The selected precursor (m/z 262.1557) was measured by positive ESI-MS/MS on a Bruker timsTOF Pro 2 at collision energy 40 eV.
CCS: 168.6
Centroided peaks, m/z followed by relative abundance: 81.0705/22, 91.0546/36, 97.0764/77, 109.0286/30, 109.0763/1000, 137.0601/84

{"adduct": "[M+H]+", "formula": "C14H19N3O2", "smiles": "Cc1c(CNC(=O)c2occc2C(C)C)cnn1C", "name": "N-[(1,5-dimethyl-1H-pyrazol-4-yl)methyl]-3-(propan-2-yl)furan-2-carboxamide"}
